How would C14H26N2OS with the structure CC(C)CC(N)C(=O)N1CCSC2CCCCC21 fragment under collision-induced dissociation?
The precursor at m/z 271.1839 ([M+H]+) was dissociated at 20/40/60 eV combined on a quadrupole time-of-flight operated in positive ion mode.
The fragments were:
ProductMz:
271.1844; 158.1001; 141.0736; 113.0421; 98.0968; 86.0969; 81.0705; 79.0548; 76.0220
Relative intensity:
38; 100; 9; 7; 2; 54; 5; 5; 7
label:
C14H27N2OS+; C8H16NS+; C8H13S+; C6H9S+; C6H12N+; C5H12N+; C6H9+; C6H7+; C2H6NS+
Ion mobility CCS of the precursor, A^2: 165.1
